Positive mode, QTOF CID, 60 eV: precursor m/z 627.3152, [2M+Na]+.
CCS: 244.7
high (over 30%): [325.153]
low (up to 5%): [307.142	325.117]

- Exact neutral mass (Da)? 302.1630
- Formula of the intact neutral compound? C17H22N2O3
- What's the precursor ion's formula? C34H44N4NaO6+
